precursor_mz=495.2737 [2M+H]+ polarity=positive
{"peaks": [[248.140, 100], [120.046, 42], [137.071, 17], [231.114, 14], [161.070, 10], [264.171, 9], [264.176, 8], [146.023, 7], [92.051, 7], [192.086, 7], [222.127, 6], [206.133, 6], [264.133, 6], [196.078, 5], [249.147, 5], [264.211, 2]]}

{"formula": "C13H17N3O2", "fragments": "248.140 C13H18N3O2+; 231.114 C13H15N2O2+; 161.070 C9H9N2O+; 146.023 C8H4NO2+; 137.071 C7H9N2O+; 120.046 C7H6NO+; 92.051 C6H6N+", "groups": "amide, primary amine, benzene ring", "smiles": "NC(=O)c1ccccc1NC(=O)CC1(N)CCC1", "name": "2-[2-(1-aminocyclobutyl)acetamido]benzamide", "instrument": "Bruker timsTOF Pro 2", "collision_energy": "20/40/60 eV combined", "ccs": "225.8"}
